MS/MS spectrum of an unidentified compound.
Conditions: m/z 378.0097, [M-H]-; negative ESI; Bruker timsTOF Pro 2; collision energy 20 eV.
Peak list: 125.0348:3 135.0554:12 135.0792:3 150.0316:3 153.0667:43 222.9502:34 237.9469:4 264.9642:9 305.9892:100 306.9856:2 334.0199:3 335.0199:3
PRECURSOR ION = C15H13BrN3O4-
FRAGMENTS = 305.9892 C12H9BrN3O2-; 222.9502 C8H4BrN2O-
FORMULA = C15H14BrN3O4
RDBE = 10
GROUPS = carboxylic acid, amide, benzene ring, aryl bromide
SMILES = O=C(O)C1(C(=O)NCc2noc(-c3cccc(Br)c3)n2)CCC1
